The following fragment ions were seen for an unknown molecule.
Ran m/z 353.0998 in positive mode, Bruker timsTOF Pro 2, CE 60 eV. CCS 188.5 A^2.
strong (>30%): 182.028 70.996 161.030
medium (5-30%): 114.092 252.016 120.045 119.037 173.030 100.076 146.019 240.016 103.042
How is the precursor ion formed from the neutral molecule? [M+H]+. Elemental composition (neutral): C16H20N2O3S2. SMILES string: CS(=O)(=O)c1ccc(-c2nc(CN3CCCC3CO)cs2)cc1.
